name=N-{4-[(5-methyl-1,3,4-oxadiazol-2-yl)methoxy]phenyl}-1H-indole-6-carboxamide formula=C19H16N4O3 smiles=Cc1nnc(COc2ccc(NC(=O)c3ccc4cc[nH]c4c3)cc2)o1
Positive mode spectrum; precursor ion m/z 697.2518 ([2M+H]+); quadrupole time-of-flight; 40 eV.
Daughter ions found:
349.130; 1000 [C19H17N4O3+] | 232.075; 26 | 144.045; 298 [C9H6NO+]
118.064; 35 [C8H8N+]
Collision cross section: 256.0
